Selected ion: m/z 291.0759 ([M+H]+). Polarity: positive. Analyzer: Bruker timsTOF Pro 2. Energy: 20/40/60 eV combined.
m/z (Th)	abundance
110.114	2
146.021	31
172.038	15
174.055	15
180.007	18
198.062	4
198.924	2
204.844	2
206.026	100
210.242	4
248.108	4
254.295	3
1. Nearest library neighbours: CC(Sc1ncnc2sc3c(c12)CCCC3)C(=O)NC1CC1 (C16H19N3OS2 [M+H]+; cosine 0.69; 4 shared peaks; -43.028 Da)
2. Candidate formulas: C9H20ClO6P (+0.1 ppm), C11H21Cl2FOS (+4.1 ppm), C12H13F3N2OS (-5.0 ppm), C11H16Cl2N4O (-5.1 ppm); 56 CHNOPSFCl formulas within 10 ppm
3. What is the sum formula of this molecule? C12H13F3N2OS
4. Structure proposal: CC(Sc1ccc(C(F)(F)F)cn1)C(=O)NC1CC1
